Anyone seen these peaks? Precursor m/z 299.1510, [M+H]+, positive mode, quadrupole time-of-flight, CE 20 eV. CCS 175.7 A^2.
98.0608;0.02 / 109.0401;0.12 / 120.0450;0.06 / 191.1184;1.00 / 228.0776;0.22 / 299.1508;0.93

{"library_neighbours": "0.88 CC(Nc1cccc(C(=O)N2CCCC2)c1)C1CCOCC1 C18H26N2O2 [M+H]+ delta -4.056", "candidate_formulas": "C8H20ClFN8O (+1.5 ppm), C16H18N4O2 (+2.5 ppm), C15H23ClN2O2 (-3.6 ppm); 29 CHNOPSFCl formulas within 10 ppm", "formula": "C16H18N4O2", "smiles": "Cc1cc(C(=O)Nc2ccc(C(=O)N3CCCC3)cc2)[nH]n1"}
